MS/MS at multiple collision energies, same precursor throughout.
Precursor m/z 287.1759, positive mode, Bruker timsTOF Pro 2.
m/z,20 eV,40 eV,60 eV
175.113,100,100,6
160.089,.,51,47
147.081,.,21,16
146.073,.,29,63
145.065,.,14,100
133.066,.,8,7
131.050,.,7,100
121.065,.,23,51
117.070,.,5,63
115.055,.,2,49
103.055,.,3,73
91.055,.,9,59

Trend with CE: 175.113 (C12H15O+) dominant early, 145.065 (C10H9O+) dominant late.
- Ion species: [M+H]+
- Which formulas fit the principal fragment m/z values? 175.113 C12H15O+, 160.089 C11H12O+, 147.081 C10H11O+, 146.073 C10H10O+, 145.065 C10H9O+, 131.050 C9H7O+, 121.065 C8H9O+, 117.070 C9H9+
- What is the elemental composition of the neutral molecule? C17H22N2O2
- Inferred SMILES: CC(C)(C#N)C(=O)NCC1CCCc2cc(OC)ccc21
